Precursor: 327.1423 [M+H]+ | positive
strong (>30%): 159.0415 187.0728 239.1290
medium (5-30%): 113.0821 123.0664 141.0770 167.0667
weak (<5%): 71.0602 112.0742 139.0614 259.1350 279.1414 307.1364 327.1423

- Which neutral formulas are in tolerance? C13H14N10O (-0.6 ppm), C15H17F3N4O (-1.3 ppm), C20H22O2S (+3.0 ppm), C16H22O7 (-4.7 ppm), C12H26N2O4S2 (+5.0 ppm); 26 CHNOPSFCl formulas within 5 ppm
- Suggest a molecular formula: C15H17F3N4O
- Determine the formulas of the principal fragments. 279.1414 C14H17F2N4+, 239.1290 C14H15N4+, 187.0728 C10H10F3+, 167.0667 C10H9F2+, 141.0770 C5H9N4O+, 123.0664 C5H7N4+, 113.0821 C4H9N4+
- State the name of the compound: N-(1,5-dimethyl-1H-1,2,4-triazol-3-yl)-2-methyl-2-[3-(trifluoromethyl)phenyl]propanamide
- What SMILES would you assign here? Cc1nc(NC(=O)C(C)(C)c2cccc(C(F)(F)F)c2)nn1C
- MS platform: Orbitrap ID-X
- Energy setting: NCE 45%
